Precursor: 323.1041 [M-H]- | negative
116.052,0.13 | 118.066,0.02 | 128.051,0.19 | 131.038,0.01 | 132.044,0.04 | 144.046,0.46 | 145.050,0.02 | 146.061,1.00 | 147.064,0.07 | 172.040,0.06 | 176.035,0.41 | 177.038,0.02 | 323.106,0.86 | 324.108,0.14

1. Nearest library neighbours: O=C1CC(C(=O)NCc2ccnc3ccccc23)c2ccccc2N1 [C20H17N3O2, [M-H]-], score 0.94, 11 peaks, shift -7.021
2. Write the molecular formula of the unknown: C18H16N2O4
3. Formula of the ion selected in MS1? C18H15N2O4-
4. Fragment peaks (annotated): 176.035 C9H6NO3-, 172.040 C10H6NO2-, 146.061 C9H8NO-, 144.046 C9H6NO-, 132.044 C8H6NO-, 128.051 C9H6N-, 116.052 C8H6N-
5. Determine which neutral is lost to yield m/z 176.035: C9H9NO
6. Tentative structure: O=C1CC(C(=O)NCc2ccc(C(=O)O)cc2)c2ccccc2N1
7. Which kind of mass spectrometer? Bruker timsTOF Pro 2
8. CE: 20/40/60 eV combined
9. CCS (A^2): 169.1
